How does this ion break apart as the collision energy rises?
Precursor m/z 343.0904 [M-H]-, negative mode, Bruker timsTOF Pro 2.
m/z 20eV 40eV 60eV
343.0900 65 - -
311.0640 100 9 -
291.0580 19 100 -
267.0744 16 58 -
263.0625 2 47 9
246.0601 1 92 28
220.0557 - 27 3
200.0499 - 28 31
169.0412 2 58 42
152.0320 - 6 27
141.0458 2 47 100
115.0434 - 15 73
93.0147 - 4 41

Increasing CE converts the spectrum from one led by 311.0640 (C17H9F2N2O2-) to one led by 141.0458 (C9H5N2-).
Major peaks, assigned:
311.0640 C17H9F2N2O2-; 291.0580 C17H8FN2O2-; 267.0744 C16H9F2N2-; 263.0625 C16H8FN2O-; 169.0412 C10H5N2O-; 152.0320 C8H4F2N-; 141.0458 C9H5N2-; 93.0147 C6H2F-
Formula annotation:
C18H14F2N2O3
Candidate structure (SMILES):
COC(=O)C(NC(=O)c1cccc2[nH]ccc12)c1cc(F)ccc1F
